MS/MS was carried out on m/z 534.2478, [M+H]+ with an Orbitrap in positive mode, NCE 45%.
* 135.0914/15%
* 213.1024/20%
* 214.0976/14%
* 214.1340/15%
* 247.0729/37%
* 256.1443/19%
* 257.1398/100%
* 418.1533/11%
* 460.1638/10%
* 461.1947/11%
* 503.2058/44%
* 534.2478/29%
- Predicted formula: C30H30F3N5O
- Main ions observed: 503.2058 C29H26F3N4O+; 461.1947 C27H24F3N4+; 460.1638 C27H21F3N3O+; 418.1533 C25H19F3N3+; 257.1398 C14H17N4O+; 213.1024 C13H13N2O+; 135.0914 C8H11N2+
- Connectivity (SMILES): N(C)C(=O)CCc1cc(-c2ccc(-c3ccc(C(F)(F)F)cc3)cc2)nn1-c1ccc(N2CCNCC2)cc1
- Annotated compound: ILK-IN-2
